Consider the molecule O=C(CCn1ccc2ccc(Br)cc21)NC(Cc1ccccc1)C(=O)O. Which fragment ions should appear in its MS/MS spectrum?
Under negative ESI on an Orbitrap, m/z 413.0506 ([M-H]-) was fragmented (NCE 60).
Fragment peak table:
41.9980 [2]
70.0292 [4]
72.0085 [2]
78.9183 [83]
91.0547 [10]
118.0656 [4]
147.0446 [7]
164.0710 [3]
193.9605 [100]
